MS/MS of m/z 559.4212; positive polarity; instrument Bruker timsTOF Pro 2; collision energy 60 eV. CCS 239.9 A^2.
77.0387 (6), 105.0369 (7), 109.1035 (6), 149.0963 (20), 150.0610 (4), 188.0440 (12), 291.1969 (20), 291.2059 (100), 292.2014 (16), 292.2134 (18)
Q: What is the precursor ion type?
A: [2M+Na]+
Q: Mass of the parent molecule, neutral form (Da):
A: 268.2151
Q: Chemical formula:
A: C15H28N2O2
Q: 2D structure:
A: CCC1(CNC(=O)NCC2CCOC2C(C)C)CC1
